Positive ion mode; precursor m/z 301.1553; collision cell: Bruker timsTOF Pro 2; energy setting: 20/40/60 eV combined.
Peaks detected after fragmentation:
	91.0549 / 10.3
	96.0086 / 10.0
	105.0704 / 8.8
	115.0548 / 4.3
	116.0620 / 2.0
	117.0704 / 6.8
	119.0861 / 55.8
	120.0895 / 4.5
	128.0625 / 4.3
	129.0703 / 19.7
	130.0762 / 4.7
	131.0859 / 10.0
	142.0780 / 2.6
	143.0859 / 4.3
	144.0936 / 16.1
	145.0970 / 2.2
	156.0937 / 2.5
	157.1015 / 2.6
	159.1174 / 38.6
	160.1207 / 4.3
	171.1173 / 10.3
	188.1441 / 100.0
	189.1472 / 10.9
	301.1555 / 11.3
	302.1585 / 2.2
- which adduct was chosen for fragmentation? [M+H]+
- Top-ranked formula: C17H20N2O3
- Best-matching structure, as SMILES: C1CCC(c2cc(C)ccc2C)N1Cc1nc(C(=O)O)co1
- What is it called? 2-{[2-(2,5-dimethylphenyl)pyrrolidin-1-yl]methyl}-1,3-oxazole-4-carboxylic acid
